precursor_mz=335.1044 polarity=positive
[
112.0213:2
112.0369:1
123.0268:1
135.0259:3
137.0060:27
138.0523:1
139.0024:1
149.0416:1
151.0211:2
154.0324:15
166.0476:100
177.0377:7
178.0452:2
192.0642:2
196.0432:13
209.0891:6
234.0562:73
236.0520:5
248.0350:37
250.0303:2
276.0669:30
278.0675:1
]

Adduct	[M+H]+
Formula	C14H17F3N2O2S
Fragments	276.0669 C12H13F3NOS+; 248.0350 C10H9F3NOS+; 234.0562 C10H11F3NS+; 209.0891 C8H12F3N2O+; 196.0432 C9H10NO2S+; 166.0476 C6H7F3NO+; 154.0324 C7H8NOS+; 137.0060 C7H5OS+
Groups	amide, thiophene, trifluoromethyl
Smiles	CC(=O)NC(CC(=O)N(CC(F)(F)F)C1CC1)c1cccs1
Instrument	Bruker timsTOF Pro 2
Collision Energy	20 eV
Ccs	170.3
